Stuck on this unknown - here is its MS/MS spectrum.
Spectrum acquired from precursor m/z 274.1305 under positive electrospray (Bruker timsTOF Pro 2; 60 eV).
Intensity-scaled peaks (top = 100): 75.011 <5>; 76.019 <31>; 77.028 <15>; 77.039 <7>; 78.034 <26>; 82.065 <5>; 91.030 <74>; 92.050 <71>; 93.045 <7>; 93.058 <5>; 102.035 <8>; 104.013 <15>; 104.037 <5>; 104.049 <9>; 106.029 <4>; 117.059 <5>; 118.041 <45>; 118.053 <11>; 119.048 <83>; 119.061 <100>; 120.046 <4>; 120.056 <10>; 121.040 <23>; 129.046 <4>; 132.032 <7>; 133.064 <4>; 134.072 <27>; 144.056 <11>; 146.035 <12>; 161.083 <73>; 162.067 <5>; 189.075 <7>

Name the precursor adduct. [M+H]+. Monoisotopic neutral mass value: 273.1226. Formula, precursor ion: C13H16N5O2+. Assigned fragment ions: 119.061 C7H7N2+, 92.050 C6H6N+, 91.030 C5H3N2+. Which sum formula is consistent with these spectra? C13H15N5O2. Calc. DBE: 9. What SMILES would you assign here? CC1(O)CC(NC(=O)c2ccnc(-n3cncn3)c2)C1.
